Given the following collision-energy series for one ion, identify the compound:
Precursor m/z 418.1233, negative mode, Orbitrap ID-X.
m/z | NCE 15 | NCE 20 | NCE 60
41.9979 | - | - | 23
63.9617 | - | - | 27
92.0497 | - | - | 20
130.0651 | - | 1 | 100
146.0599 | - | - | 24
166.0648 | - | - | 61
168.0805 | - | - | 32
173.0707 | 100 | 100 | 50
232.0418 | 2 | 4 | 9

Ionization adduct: [M-H]-
Which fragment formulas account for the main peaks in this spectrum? 146.0599 C9H8NO-; 130.0651 C9H8N-; 92.0497 C6H6N-; 63.9617 O2S-; 41.9979 CNO-
Composition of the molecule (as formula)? C23H21N3O3S
SMILES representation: O=C(Cc1c[nH]c2ccccc12)NCC(c1cccnc1)S(=O)(=O)c1ccccc1
